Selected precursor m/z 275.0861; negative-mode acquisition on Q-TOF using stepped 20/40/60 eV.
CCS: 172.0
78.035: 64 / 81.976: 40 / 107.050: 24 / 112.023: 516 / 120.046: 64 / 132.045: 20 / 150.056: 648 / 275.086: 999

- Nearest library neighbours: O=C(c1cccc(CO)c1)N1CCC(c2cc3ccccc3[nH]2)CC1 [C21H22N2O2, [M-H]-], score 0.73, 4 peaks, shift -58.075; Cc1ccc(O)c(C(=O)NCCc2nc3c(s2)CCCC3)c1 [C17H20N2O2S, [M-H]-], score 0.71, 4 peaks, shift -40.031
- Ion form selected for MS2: [M-H]-
- Which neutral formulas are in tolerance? C14H16N2O2S (+0.5 ppm), C13H18ClFO3 (+1.9 ppm), C12H18FO4P (+2.5 ppm), C9H16F4N2OS (+5.2 ppm), C19H13FO (-6.0 ppm); 35 CHNOPSFCl formulas within 10 ppm
- Which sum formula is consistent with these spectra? C14H16N2O2S
- Determine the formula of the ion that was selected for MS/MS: C14H15N2O2S-
- MS2 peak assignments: 150.056 C8H8NO2-; 120.046 C7H6NO-; 112.023 C5H6NS-
- 2D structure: n1c(CNC(=O)c2cccc(CO)c2)sc(C)c1C
